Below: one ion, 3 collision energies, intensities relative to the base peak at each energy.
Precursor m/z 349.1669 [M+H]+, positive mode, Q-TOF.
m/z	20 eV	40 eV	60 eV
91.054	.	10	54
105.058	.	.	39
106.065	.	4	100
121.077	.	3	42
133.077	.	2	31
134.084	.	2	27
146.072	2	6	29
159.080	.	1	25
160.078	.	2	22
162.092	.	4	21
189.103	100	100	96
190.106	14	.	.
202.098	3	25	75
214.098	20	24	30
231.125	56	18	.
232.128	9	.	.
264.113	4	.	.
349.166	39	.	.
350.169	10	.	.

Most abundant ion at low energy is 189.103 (C11H13N2O+); at high energy it is 106.065 (C7H8N+).
Determine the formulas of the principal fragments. 231.125 C12H15N4O+; 214.098 C12H12N3O+; 189.103 C11H13N2O+; 162.092 C10H12NO+; 160.078 C10H10NO+; 146.072 C8H8N3+; 134.084 C8H10N2+; 133.077 C8H9N2+
Neutral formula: C20H20N4O2
Top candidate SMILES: o1nc(CNc2ccc(N3CCCC3=O)cc2)nc1Cc1ccccc1
